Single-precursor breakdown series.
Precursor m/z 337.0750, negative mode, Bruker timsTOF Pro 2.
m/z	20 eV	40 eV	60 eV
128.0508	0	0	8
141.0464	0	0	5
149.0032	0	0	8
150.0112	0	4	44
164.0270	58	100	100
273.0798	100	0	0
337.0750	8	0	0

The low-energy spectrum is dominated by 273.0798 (C15H14ClN2O-), the high-energy spectrum by 164.0270 (C9H7ClN-).
Question: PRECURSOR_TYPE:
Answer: [M-H]-
Question: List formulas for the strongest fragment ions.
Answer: 273.0798 C15H14ClN2O-; 164.0270 C9H7ClN-; 150.0112 C8H5ClN-
Question: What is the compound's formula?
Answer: C16H16ClFN2O3
Question: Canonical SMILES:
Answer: Cn1c(C(=O)N2CCC(CF)(C(=O)O)C2)c(Cl)c2ccccc21
